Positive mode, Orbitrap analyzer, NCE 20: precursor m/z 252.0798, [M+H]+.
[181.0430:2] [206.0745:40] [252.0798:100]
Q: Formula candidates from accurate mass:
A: C11H13N3O2S (-1.3 ppm), C5H12F3N3O5 (-1.5 ppm), C19H9N (-3.9 ppm), C6H13F4N3OS (+3.9 ppm); 11 CHNOPSFCl formulas within 5 ppm
Q: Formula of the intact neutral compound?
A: C11H13N3O2S
Q: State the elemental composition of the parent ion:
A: C11H14N3O2S+
Q: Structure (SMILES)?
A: CC(Nc1ncnc2sc(C)c(C)c12)C(=O)O
